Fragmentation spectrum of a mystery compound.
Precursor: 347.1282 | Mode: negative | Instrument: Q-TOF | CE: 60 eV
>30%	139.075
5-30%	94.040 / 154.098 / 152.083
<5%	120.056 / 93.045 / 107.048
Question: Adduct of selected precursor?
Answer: [M-H]-
Question: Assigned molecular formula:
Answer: C17H21ClN4O2
Question: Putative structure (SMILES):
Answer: COCCc1cc(NC(=O)N2CCc3cc(Cl)ccc3C2)n(C)n1
